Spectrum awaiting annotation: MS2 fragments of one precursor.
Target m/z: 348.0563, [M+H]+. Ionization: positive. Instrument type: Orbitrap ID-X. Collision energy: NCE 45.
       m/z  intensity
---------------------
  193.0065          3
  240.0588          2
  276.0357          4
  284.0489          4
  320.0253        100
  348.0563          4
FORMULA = C16H14ClN3O2S
SMILES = CCOC(=O)c1sc2ncnc(Nc3ccc(Cl)cc3)c2c1C
